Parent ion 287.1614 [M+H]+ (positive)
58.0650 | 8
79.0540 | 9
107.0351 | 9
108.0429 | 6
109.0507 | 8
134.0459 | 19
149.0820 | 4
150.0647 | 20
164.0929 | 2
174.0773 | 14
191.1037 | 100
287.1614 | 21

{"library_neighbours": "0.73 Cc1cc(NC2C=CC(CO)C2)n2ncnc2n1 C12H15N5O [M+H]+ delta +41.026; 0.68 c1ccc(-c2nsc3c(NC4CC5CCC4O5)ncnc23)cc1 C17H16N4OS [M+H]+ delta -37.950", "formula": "C14H18N6O", "groups": "alcohol, imidazole, pyrimidine", "smiles": "Nc1nc(NC2CC2)c2ncn(C3C=CC(CO)C3)c2n1", "name": "abacavir", "instrument": "Orbitrap ID-X, MSn scans merged into one pseudo-MS2", "collision_energy": "stepped or merged NCE 20/30/40/60"}
